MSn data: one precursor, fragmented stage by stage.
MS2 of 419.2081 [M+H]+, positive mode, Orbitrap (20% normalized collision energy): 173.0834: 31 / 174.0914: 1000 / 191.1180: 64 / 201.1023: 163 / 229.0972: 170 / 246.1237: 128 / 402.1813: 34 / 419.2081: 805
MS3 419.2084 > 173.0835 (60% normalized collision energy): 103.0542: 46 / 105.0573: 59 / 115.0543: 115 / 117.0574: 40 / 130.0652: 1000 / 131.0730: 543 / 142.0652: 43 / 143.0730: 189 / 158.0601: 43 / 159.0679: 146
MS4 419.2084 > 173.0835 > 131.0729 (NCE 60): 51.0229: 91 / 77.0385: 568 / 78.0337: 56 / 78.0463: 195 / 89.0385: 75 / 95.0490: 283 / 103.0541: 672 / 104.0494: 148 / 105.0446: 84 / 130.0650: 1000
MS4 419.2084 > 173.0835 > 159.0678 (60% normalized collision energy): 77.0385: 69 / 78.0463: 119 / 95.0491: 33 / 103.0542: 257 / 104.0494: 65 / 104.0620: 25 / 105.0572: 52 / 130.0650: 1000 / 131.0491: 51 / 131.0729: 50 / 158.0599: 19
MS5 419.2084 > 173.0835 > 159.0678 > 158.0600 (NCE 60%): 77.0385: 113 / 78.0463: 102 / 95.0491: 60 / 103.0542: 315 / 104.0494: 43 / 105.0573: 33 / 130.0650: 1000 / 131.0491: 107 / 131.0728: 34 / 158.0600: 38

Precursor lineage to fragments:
C24H27N4O3+ -(C13H16N3O2)-> C11H11NO+ -(C2H2O)-> C9H9N+
C24H27N4O3+ -(C13H16N3O2)-> C11H11NO+ -(CH2)-> C10H9NO+ -(H)-> C10H8NO+
- Best-fit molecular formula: C24H26N4O3
- Compound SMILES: COc1ccc(-c2n[nH]c(C)c2CC(=O)NCCc2c[nH]c3ccc(OC)cc23)cc1
